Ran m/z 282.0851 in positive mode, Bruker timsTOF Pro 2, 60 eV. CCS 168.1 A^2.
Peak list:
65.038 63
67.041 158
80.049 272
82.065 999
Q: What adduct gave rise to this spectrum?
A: [M+H]+
Q: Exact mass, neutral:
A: 281.0776
Q: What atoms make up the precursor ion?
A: C13H11F3N3O+
Q: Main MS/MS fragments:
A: 82.065 C5H8N+; 80.049 C5H6N+; 67.041 C4H5N+; 65.038 C5H5+
Q: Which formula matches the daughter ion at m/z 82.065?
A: C5H8N+
Q: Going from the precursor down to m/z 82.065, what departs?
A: C8H3F3N2O
Q: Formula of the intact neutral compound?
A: C13H10F3N3O
Q: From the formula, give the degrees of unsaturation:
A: 9
Q: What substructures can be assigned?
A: secondary amine; benzene ring; piperidine; pyrrolidine; aryl fluoride
Q: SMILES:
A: Fc1cc(-c2noc(C3NCC4CC43)n2)cc(F)c1F
